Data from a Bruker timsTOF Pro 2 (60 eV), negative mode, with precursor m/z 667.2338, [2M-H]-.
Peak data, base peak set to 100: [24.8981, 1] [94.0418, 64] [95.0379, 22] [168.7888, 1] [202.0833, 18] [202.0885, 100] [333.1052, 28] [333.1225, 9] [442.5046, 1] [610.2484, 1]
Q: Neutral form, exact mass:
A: 334.1197
Q: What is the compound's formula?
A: C16H19ClN4O2
Q: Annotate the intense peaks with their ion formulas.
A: 202.0885 C12H12NO2-, 94.0418 C4H4N3-
Q: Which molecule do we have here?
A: 4-(2-chlorophenyl)-N-[1-(1H-1,2,4-triazol-3-yl)ethyl]oxane-4-carboxamide
Q: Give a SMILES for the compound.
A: CC(NC(=O)C1(c2ccccc2Cl)CCOCC1)c1nc[nH]n1
